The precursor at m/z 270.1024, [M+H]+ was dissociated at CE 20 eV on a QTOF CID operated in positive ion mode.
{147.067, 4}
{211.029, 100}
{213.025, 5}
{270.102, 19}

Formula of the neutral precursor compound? C10H15N5O2S
Compound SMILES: CCN(C)S(=O)(=O)NCc1nnc2ccccn12
